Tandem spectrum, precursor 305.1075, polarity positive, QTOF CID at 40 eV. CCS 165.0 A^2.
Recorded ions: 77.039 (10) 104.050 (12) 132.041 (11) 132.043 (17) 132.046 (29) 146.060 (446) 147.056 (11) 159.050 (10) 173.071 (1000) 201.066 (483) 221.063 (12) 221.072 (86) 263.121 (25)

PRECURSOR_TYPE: [M+Na]+. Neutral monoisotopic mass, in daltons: 282.1180. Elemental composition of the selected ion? C14H16F2N2NaO2+. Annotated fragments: 221.072 C11H10FN2O2+, 201.066 C11H9N2O2+, 173.071 C10H9N2O+. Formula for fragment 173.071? C10H9N2O+. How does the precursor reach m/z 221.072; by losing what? C3H6FNa. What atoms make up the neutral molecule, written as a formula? C14H16F2N2O2. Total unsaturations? 7. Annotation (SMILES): C(C)(C)N(CC(F)F)C(=O)c1cccc2oc(C)nc12.
